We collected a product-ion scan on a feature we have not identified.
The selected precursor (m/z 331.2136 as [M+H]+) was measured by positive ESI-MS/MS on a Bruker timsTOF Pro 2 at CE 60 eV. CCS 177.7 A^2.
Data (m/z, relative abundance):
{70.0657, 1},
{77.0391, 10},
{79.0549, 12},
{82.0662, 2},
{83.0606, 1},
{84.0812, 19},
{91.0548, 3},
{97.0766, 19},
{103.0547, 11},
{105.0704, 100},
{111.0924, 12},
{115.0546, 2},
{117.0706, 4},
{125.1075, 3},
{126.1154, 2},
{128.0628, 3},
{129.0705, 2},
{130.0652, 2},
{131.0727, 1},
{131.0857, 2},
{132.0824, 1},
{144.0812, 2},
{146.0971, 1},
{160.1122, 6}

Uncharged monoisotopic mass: 330.2056. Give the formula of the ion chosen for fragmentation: C18H27N4O2+. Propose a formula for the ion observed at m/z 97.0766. C5H9N2+. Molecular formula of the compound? C18H26N4O2. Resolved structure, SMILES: COCc1noc(C(C)N2CCN(CCc3ccccc3)CC2)n1. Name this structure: 1-{1-[3-(methoxymethyl)-1,2,4-oxadiazol-5-yl]ethyl}-4-(2-phenylethyl)piperazine.
